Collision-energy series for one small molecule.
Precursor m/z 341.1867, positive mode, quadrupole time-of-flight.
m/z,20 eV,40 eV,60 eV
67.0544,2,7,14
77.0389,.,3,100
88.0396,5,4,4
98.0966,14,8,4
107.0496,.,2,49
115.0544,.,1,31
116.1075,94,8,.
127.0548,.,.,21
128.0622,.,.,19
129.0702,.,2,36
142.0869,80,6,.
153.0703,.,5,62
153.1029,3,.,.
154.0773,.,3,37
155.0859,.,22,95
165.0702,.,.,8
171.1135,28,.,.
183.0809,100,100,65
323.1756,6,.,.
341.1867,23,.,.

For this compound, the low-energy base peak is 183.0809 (C13H11O+) and the high-energy base peak is 77.0389 (C6H5+).
1. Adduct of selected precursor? [M+H]+
2. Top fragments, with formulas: 183.0809 C13H11O+, 171.1135 C8H15N2O2+, 155.0859 C12H11+, 154.0773 C12H10+, 153.0703 C12H9+, 142.0869 C7H12NO2+, 116.1075 C6H14NO+, 107.0496 C7H7O+
3. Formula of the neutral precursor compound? C20H24N2O3
4. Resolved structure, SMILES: CN(CC1CC(O)C1)C(=O)NCc1ccc(Oc2ccccc2)cc1
